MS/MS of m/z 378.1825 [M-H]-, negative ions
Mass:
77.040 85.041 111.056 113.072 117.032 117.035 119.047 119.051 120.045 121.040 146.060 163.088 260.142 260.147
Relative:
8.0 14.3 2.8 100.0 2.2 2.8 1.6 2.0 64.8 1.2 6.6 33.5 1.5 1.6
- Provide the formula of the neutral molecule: C22H25N3O3
- Precursor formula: C22H24N3O3-
- What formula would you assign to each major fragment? 163.088 C9H11N2O-; 146.060 C9H8NO-; 120.045 C7H6NO-; 113.072 C5H9N2O-; 85.041 C3H5N2O-; 77.040 C6H5-
- Structure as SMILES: O=C(NCCNC(=O)C1CCCN1C(=O)Cc1ccccc1)c1ccccc1
- MS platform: Bruker timsTOF Pro 2
- CE: 60 eV
- CCS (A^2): 193.8
